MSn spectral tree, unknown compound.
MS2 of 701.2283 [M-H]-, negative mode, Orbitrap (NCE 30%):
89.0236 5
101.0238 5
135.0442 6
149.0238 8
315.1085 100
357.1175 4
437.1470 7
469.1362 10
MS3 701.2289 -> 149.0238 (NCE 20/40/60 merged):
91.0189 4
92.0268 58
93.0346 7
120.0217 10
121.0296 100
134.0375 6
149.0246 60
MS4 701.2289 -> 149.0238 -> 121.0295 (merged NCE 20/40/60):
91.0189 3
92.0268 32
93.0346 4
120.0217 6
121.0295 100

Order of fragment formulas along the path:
C31H41O18- -(C23H36O15)-> C8H5O3- -(CO)-> C7H5O2-
- Elemental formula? C31H42O18
- What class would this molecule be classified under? Saccharolipids
- Elucidated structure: CC=C1C(OC2OC(CO)C(O)C(O)C2O)OC=C(C(=O)OC)C1CC(=O)OCC1OC(OCCc2ccc(O)c(O)c2)C(O)C(O)C1O
- State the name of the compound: Neonuezhenide
